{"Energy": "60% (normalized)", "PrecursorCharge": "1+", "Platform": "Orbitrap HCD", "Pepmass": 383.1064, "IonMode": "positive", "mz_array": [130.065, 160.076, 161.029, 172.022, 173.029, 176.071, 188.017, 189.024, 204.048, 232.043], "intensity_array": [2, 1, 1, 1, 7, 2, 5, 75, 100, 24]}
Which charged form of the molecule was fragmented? [M+H]+
Composition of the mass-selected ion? C20H19N2O4S+
Formula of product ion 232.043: C12H10NO2S+
Neutral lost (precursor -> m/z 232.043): C8H9NO2
Which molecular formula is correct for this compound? C20H18N2O4S
Can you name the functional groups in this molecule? amide; methoxy; thioether; benzene ring; pyridine
Canonical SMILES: COc1cccc2c(SCC(=O)Nc3ccc4c(c3)OCCO4)nccc12
